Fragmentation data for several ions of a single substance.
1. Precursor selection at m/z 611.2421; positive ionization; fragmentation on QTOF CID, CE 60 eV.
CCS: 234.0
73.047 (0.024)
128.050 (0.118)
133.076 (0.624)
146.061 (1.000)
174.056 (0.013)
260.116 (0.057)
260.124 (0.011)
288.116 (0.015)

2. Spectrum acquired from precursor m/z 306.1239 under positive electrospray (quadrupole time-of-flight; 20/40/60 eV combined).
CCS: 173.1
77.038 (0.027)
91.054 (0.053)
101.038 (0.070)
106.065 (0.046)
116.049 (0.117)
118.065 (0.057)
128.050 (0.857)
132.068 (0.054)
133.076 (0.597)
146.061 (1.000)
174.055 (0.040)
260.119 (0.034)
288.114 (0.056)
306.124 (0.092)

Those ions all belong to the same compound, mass 305.1174 from 611.2421 as [2M+H]+; 305.1166 from 306.1239 as [M+H]+.
{"formula": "C18H15N3O2", "fragments": "from the [M+H]+ precursor, 146.061 C9H8NO+, 133.076 C8H9N2+, 128.050 C9H6N+, 116.049 C8H6N+, 101.038 C8H5+", "smiles": "O=C1CC(C(=O)Nc2ccc3[nH]ccc3c2)c2ccccc2N1"}
